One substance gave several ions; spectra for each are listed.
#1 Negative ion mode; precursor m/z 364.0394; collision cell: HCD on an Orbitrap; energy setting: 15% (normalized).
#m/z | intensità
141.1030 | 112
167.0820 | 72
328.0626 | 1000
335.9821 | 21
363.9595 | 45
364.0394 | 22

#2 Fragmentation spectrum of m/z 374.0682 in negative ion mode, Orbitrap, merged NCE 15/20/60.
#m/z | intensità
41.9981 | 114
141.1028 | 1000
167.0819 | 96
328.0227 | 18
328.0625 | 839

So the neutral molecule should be 329.0700 from 364.0394 as [M+Cl]-; 329.0700 from 374.0682 as [M+HCOO]-.
Identify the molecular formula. C14H17Cl2N3O2. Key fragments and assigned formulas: from the [M+Cl]- precursor, 328.0626 C14H16Cl2N3O2-, 167.0820 C8H11N2O2-, 141.1030 C7H13N2O-. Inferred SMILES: O=C(NNC(=O)C1CCCCC1)Nc1ccc(Cl)c(Cl)c1.
